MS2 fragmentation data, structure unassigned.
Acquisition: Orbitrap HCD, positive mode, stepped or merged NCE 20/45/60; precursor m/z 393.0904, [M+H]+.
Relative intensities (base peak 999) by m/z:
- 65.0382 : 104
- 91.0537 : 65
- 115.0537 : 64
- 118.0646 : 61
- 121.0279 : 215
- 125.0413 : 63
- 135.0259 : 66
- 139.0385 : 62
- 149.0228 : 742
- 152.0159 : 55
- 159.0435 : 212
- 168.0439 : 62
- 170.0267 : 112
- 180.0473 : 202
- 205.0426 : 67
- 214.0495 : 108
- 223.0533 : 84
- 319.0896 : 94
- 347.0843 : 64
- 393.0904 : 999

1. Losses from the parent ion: CH2O2 (formic acid (or H2O + CO)) to 347.0843
2. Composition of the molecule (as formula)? C21H16N2O4S
3. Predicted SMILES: O=C(O)c1cccc(-c2ccc(-c3nc4sc5c(c4c(=O)[nH]3)CCCC5)o2)c1
